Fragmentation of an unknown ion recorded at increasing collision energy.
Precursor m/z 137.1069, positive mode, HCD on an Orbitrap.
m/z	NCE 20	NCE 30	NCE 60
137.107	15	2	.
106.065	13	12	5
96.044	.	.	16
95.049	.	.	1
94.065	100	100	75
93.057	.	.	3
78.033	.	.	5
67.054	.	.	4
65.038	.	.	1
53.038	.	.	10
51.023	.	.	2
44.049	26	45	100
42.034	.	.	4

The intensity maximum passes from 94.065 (C6H8N+) at low energy to 44.049 (C2H6N+) at high energy.
ADDUCT: [M+H]+
FORMULA: C8H12N2
CLASS: Amines
NP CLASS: Alkaloids > Nicotinic acid alkaloids
SMILES: CNCCc1ccccn1
NAME: betahistine
